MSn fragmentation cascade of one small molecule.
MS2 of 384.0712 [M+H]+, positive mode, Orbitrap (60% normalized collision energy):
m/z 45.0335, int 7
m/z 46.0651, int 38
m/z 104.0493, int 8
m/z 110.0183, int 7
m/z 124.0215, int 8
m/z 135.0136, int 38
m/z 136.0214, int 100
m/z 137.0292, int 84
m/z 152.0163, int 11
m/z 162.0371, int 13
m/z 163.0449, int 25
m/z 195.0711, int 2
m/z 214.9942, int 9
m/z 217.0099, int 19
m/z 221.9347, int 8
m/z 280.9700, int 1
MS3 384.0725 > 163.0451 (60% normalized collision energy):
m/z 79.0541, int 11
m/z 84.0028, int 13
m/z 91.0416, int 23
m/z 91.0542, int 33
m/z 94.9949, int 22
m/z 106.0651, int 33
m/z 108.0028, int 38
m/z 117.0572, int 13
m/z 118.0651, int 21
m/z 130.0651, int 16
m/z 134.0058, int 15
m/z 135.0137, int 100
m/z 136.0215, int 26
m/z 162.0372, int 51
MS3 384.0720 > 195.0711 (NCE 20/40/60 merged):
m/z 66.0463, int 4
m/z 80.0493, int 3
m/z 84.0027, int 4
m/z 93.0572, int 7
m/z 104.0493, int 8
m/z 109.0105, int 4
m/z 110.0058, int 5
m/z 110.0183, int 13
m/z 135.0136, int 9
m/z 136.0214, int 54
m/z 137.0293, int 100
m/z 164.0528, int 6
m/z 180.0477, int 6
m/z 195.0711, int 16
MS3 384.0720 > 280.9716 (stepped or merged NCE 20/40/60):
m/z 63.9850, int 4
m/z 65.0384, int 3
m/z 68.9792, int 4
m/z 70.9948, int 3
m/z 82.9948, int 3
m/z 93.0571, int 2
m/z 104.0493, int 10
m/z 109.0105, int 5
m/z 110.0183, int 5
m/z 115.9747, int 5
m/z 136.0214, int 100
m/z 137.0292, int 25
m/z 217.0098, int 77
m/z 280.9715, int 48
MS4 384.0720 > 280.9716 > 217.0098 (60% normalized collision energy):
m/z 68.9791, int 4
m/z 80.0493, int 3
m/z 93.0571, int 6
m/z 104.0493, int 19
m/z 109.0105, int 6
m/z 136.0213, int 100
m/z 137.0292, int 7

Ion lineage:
C12H22N3O5S3+ -(C5H13NO)-> C7H9N2O4S3+ -(O2S)-> C7H9N2O2S2+
Formula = C12H21N3O5S3
Smiles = CCNC1CN(CCCOC)S(=O)(=O)c2sc(S(N)(=O)=O)cc21
Name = Brinzolamide
